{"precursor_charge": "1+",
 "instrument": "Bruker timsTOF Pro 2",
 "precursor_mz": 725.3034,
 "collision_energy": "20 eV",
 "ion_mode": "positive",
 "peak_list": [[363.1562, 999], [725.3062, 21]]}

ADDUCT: [2M+H]+
FORMULA: C18H22N2O6
FRAGMENTS: 363.1562 C18H23N2O6+
RDBE: 9
